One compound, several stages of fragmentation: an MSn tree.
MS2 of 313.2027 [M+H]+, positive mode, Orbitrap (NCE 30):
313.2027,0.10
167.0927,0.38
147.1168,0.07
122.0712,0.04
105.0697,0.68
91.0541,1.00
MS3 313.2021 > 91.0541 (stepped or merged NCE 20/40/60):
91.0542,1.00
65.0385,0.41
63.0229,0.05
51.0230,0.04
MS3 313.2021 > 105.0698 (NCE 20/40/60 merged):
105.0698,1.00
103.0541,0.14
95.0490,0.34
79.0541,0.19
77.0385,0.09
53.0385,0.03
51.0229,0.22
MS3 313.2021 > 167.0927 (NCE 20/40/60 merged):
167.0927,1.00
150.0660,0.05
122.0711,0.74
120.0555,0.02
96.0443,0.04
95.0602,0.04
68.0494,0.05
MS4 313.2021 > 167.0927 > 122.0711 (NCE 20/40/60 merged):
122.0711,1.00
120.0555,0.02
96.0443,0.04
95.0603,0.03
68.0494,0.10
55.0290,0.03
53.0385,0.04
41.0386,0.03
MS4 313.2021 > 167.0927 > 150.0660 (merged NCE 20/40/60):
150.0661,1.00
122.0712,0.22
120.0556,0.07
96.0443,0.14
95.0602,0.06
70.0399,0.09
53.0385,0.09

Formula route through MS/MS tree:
C18H25N4O+ -(C11H18N4O)-> C7H7+
C18H25N4O+ -(C10H16N4O)-> C8H9+
C18H25N4O+ -(C11H14)-> C7H11N4O+ -(CH3NO)-> C6H8N3+
C18H25N4O+ -(C11H14)-> C7H11N4O+ -(H3N)-> C7H8N3O+
Q: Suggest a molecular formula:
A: C18H24N4O
Q: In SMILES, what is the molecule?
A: CC(C)CC(NC(=O)C1CCn2ncnc2C1)c1ccccc1
